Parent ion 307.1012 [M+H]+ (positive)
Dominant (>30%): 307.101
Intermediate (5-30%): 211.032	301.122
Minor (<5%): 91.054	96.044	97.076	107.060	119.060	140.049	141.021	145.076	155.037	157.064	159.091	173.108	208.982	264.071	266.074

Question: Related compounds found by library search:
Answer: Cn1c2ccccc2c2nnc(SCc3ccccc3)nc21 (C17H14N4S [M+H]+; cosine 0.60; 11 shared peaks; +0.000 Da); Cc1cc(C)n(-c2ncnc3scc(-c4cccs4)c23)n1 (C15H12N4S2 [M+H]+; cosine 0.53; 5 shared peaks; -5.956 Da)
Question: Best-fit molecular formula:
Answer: C17H14N4S
Question: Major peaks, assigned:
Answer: 211.032 C12H7N2S+, 97.076 C5H9N2+
Question: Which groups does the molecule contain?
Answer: benzene ring, thiophene, pyrazole, pyrimidine
Question: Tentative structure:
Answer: c1(-n2nc(C)cc2C)ncnc2sc(-c3ccccc3)cc12
Question: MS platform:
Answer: Orbitrap ID-X
Question: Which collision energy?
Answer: merged NCE 20/45/60
